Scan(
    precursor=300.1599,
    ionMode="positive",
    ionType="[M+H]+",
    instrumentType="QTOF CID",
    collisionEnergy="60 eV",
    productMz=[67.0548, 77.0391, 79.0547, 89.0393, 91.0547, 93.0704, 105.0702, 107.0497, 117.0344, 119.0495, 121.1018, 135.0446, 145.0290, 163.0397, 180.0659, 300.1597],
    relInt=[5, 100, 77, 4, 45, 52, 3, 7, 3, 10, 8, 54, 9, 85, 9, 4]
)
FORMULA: C18H21NO3
SMILES: Cc1ccc(C(=O)N2C3CC4CC(C3)CC2C4)cc1C(=O)O
